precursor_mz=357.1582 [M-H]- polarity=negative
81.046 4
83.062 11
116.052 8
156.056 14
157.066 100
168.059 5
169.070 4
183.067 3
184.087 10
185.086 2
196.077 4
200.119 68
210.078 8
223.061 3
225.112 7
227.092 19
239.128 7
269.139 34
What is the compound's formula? C18H22N4O4. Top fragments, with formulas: 269.139 C15H17N4O-, 227.092 C12H11N4O-, 200.119 C12H14N3-, 184.087 C11H10N3-, 156.056 C9H6N3-. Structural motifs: carboxylic acid; amide; pyridine; morpholine; pyrazole. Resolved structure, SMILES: CC(C)n1ncc2c(C(=O)N3CCOC(C(=O)O)C3)cc(C3CC3)nc21. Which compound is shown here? 4-[6-cyclopropyl-1-(propan-2-yl)-1H-pyrazolo[3,4-b]pyridine-4-carbonyl]morpholine-2-carboxylic acid. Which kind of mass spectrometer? Bruker timsTOF Pro 2. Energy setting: 60 eV. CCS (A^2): 192.1.
